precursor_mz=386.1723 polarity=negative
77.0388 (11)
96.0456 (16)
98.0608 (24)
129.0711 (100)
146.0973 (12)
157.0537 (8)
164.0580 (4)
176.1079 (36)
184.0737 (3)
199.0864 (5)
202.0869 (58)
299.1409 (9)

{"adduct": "[M+HCOO]-", "candidate_formulas": "C19H23N3O3 (+0.5 ppm), C16H27ClF3NO (+2.3 ppm), C14H26F3N3OS (-2.3 ppm), C17H28NO4P (-4.4 ppm); 42 CHNOPSFCl formulas within 10 ppm", "formula": "C19H23N3O3", "smiles": "Cc1noc(C2CC2)c1NC(=O)NC(c1ccccc1)C1CCCO1", "name": "3-(5-cyclopropyl-3-methyl-1,2-oxazol-4-yl)-1-[(oxolan-2-yl)(phenyl)methyl]urea", "instrument": "Bruker timsTOF Pro 2", "collision_energy": "40 eV", "ccs": "195.9"}
